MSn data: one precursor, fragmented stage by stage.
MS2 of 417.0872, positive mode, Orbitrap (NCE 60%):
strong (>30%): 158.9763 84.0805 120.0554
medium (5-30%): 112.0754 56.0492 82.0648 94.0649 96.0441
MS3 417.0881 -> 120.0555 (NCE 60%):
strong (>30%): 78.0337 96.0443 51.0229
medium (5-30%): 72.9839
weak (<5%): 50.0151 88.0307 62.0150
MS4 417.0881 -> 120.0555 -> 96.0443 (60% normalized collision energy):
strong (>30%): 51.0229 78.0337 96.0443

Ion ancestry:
C20H19Cl2N4O2+ -(C14H13Cl2NO2)-> C6H6N3+
1. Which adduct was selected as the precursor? [M+H]+
2. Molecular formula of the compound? C20H18Cl2N4O2
3. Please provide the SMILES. O=C(Cc1ccc(Cl)c(Cl)c1)N1CCC(c2nc(-c3ccccn3)no2)CC1
